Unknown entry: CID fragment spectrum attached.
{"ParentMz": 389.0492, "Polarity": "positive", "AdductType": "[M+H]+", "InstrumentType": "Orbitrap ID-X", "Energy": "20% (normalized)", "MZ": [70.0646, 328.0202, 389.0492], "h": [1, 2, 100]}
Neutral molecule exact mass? 388.0423. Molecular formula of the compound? C18H17BrN2O3. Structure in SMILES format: COc1cc(Nc2ccnc3ccc(Br)cc23)cc(OC)c1OC. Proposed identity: SGC-GAK-1.
